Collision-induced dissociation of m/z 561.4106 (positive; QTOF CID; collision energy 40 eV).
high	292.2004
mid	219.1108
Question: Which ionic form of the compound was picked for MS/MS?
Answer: [2M+Na]+
Question: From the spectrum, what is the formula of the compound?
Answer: C14H27N3O2
Question: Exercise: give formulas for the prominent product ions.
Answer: 292.2004 C14H27N3NaO2+, 219.1108 C10H16N2NaO2+
Question: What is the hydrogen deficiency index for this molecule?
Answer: 3
Question: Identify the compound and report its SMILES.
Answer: N(C(=O)CCNC(=O)N(CC)CC)C1CCCCC1
Question: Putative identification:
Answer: N-cyclohexyl-3-[(diethylcarbamoyl)amino]propanamide
